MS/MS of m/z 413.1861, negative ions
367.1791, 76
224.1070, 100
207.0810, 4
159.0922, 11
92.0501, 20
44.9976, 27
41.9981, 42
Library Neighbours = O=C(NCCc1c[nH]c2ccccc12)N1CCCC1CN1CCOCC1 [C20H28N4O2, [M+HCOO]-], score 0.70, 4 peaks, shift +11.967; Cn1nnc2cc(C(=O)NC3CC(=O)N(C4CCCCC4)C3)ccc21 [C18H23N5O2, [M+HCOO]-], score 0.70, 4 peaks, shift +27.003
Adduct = [M+HCOO]-
Neutral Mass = 368.1889
Formula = C25H24N2O
Fragments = 367.1791 C25H23N2O-; 224.1070 C15H14NO-; 207.0810 C15H11O-; 159.0922 C10H11N2-; 41.9981 CNO-
Diagnostic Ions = 41.9981 = cyanate
Class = Diphenylmethanes
Smiles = O=C(CC(c1ccccc1)c1ccccc1)NCCc1c[nH]c2ccccc12
Instrument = Orbitrap ID-X, MSn scans merged into one pseudo-MS2
Collision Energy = NCE 15/20/40/60 merged
